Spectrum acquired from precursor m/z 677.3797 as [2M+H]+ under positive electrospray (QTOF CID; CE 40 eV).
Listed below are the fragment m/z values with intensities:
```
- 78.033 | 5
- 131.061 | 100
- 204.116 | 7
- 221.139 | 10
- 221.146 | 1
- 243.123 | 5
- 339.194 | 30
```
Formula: C18H22N6O
Smiles: CCn1nccc1C1NC(=O)CCC1NCc1cnn2ccccc12
